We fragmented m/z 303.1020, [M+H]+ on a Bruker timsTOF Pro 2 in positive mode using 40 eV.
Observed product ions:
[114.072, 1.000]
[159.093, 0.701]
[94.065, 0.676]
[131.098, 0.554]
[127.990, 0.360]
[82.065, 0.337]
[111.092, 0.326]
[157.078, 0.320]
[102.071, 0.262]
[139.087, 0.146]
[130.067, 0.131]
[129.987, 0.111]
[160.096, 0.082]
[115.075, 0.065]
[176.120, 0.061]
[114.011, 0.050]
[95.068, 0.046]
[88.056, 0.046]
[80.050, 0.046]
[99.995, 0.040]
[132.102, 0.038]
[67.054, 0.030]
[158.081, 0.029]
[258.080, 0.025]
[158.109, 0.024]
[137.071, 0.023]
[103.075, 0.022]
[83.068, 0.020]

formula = C12H16ClFN4O2
smiles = NC(=O)CN1CC(F)CC1CNC(=O)c1cc(Cl)c[nH]1
